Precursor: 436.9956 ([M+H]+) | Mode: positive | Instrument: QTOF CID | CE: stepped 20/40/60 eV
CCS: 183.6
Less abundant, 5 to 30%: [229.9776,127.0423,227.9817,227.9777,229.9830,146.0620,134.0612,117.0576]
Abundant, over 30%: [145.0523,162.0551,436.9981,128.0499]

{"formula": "C18H14BrFN2O3S", "smiles": "O=c1ccc2cc(S(=O)(=O)N3CCc4c(Br)ccc(F)c4C3)ccc2[nH]1"}
